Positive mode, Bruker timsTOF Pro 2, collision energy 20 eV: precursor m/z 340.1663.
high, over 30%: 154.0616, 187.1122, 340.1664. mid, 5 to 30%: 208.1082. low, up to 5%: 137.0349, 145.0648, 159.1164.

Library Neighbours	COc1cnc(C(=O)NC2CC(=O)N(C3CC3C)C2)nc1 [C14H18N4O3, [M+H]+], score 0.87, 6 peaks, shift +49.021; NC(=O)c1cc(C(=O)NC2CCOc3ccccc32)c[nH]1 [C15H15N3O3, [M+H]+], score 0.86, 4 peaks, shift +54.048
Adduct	[M+H]+
Candidate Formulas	C19H21N3O3 (+2.2 ppm), C16H28ClF2NS (-2.6 ppm), C9H25N9OS2 (-9.8 ppm); 44 CHNOPSFCl formulas within 10 ppm
Formula	C19H21N3O3
Fragments	208.1082 C10H14N3O2+, 187.1122 C13H15O+, 154.0616 C6H8N3O2+
Groups	amide; benzene ring; furan
Smiles	Cc1c(C(NC(=O)c2ccc(=O)n(C)n2)C(C)C)oc2ccccc12
